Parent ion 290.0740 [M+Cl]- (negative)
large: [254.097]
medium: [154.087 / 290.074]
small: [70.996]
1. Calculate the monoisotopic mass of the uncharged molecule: 255.1041
2. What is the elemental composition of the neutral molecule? C11H17N3O2S
3. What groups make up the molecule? amide; alcohol
4. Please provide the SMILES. C1CCCCC1(O)CNC(=O)c1snnc1C
5. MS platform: Orbitrap ID-X
6. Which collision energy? NCE 15%
